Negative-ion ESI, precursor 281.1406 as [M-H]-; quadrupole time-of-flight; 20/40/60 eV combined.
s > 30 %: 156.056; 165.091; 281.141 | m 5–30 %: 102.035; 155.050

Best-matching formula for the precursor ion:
C16H17N4O-
Which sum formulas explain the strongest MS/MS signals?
165.091 C8H11N3O-; 156.056 C9H6N3-; 102.035 C7H4N-
m/z 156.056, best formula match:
C9H6N3-
Candidate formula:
C16H18N4O
In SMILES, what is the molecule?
N#Cc1cccc(CNc2nnc(C3CCCCC3)o2)c1
